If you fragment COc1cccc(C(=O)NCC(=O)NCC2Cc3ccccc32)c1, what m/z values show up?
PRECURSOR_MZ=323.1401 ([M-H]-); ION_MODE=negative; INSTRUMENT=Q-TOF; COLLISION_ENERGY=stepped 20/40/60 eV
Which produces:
| m/z | rel. int. | ion |
|---|---|---|
| 83.026 | 6 | C3H3N2O- |
| 105.073 | 29 | C8H9- |
| 116.050 | 3 | C8H6N- |
| 118.029 | 6 | C7H4NO- |
| 131.041 | 8 |  |
| 132.082 | 73 | C9H10N- |
| 146.023 | 3 |  |
| 146.061 | 23 | C9H8NO- |
| 148.040 | 14 | C8H6NO2- |
| 150.056 | 6 | C8H8NO2- |
| 172.078 | 8 | C11H10NO- |
| 175.028 | 3 |  |
| 190.051 | 96 | C10H8NO3- |
| 207.077 | 10 | C10H11N2O3- |
| 207.081 | 4 |  |
| 323.140 | 100 | C19H19N2O3- |
CCS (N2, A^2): 182.6
